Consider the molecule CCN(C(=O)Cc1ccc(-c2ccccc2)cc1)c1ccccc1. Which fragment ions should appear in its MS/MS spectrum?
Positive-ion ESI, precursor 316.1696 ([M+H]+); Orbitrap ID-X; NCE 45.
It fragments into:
93.0571 , 0.03 | 94.0649 , 0.12 | 120.0441 , 0.03 | 120.0806 , 0.06 | 122.0962 , 0.60 | 167.0854 , 1.00 | 316.1695 , 0.06
